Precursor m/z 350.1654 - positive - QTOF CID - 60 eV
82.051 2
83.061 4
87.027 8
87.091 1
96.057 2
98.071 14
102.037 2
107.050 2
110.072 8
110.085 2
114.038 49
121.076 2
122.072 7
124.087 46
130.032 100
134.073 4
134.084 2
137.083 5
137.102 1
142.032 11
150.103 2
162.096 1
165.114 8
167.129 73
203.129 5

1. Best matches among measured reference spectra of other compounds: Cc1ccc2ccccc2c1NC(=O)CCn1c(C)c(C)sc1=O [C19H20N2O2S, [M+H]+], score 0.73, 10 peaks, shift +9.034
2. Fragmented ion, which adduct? [M+H]+
3. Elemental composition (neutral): C16H23N5O2S
4. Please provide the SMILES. Cc1sc(=O)n(CCC(=O)N2CCN(c3nccn3C)CC2)c1C
